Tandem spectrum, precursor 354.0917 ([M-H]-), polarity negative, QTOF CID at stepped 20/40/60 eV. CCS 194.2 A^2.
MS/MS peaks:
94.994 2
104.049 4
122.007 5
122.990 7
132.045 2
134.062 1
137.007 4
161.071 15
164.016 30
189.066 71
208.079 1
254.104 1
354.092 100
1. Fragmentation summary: 189.066 C10H9N2O2-, 164.016 C8H6NOS-, 161.071 C9H9N2O-, 122.007 C6H4NS-, 104.049 C7H6N-
2. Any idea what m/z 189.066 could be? C10H9N2O2-
3. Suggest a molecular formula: C18H17N3O3S
4. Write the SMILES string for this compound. CNC(=O)c1cccc(CNC(=O)c2coc(-c3csc(C)n3)c2)c1
5. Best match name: 5-(2-methyl-1,3-thiazol-4-yl)-N-{[3-(methylcarbamoyl)phenyl]methyl}furan-3-carboxamide
